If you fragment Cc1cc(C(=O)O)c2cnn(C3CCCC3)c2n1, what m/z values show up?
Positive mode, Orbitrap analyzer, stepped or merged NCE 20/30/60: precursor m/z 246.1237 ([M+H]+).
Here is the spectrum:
```text
53.038 = 4.5 <C4H5+>
67.054 = 8.1 <C5H7+>
79.054 = 2.0
91.029 = 4.5
94.065 = 12.0
106.065 = 2.2
122.060 = 11.5
132.055 = 2.2 <C7H6N3+>
150.066 = 3.5 <C7H8N3O+>
178.061 = 100.0 <C8H8N3O2+>
204.077 = 4.5 <C10H10N3O2+>
246.123 = 59.2 <C13H16N3O2+>
```
